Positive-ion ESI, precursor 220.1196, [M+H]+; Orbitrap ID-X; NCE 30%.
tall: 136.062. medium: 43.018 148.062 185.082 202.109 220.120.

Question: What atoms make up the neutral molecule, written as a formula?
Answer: C10H13N5O
Question: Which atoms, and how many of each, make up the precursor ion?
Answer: C10H14N5O+
Question: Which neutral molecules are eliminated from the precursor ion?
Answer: H2O (water) to 202.109
Question: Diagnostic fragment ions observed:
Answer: 136.062 = protonated adenine
Question: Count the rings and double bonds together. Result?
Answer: 7
Question: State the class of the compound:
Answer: Imidazopyrimidines
Question: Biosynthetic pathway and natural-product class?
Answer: Alkaloids / Pseudoalkaloids
Question: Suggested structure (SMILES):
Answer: CC(=CCNc1ncnc2nc[nH]c12)CO
Question: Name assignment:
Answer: trans-Zeatin
Question: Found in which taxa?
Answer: Zea mays, Solanum lycopersicum, Arabidopsis thaliana, Agrobacterium tumefaciens and others
